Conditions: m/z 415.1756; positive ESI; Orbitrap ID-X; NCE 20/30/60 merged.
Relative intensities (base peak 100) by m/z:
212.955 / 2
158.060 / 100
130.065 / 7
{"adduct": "[M+H]+", "neutral_mass": "414.1667", "fragments": "158.060 C10H8NO+, 130.065 C9H8N+", "formula": "C22H21F3N4O", "groups": "amide; benzene ring; pyridine; indole; pyrrolidine; trifluoromethyl", "smiles": "Cn1cc(C(=O)N2CC3CN(c4ccc(C(F)(F)F)cn4)CC3C2)c2ccccc21"}
